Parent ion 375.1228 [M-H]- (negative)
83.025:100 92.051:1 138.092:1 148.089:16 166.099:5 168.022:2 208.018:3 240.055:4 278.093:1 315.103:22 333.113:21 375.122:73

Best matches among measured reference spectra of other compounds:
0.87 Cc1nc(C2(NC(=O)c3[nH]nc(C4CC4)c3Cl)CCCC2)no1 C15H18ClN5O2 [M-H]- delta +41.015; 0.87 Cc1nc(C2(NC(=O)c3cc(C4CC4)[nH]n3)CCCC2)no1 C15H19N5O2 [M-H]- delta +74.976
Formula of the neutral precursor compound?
C18H21ClN4O3
Tentative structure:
Clc1ccc2c(c1)N(CC(=O)NC1(c3noc(C)n3)CCCC1)CCO2
Identify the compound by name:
2-(6-chloro-3,4-dihydro-2H-1,4-benzoxazin-4-yl)-N-[1-(5-methyl-1,2,4-oxadiazol-3-yl)cyclopentyl]acetamide
Which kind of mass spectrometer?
Bruker timsTOF Pro 2
Which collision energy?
20 eV
Collision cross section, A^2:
187.9
